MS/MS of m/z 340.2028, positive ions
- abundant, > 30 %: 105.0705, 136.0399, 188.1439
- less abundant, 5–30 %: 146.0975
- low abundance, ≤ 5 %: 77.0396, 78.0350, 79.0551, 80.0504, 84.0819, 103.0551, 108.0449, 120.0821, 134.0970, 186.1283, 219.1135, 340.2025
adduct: [M+H]+
neutral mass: 339.1947
formula: C20H25N3O2
fragments: 219.1135 C12H15N2O2+; 188.1439 C13H18N+; 146.0975 C10H12N+; 136.0399 C7H6NO2+; 134.0970 C9H12N+; 105.0705 C8H9+; 103.0551 C8H7+; 78.0350 C5H4N+
smiles: COc1ncccc1C(=O)NC1CCN(CCc2ccccc2)CC1
instrument: Bruker timsTOF Pro 2
collision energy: 40 eV
ccs: 183.3
